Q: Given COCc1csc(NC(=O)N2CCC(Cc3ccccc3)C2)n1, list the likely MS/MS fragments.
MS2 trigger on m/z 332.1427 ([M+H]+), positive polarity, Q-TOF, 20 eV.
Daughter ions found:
300.117 100 C16H18N3OS+
188.107 23 C12H14NO+
332.144 12 C17H22N3O2S+
302.115 8
145.102 6 C11H13+
162.128 6 C11H16N+
171.023 3
138.997 3 C5H3N2OS+
